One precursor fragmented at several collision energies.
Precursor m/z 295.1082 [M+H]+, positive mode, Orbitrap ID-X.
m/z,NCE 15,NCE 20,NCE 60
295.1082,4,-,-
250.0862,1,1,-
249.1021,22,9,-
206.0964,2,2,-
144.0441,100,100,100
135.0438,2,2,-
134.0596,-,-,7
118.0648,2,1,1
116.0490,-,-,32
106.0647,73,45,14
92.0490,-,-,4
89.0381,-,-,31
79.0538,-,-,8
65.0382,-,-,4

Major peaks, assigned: 249.1021 C16H13N2O+; 144.0441 C9H6NO+; 116.0490 C8H6N+; 106.0647 C7H8N+; 89.0381 C7H5+
What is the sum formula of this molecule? C17H14N2O3
Propose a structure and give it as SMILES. O=C(NC(C(=O)O)c1ccccc1)c1cc2ccccc2[nH]1
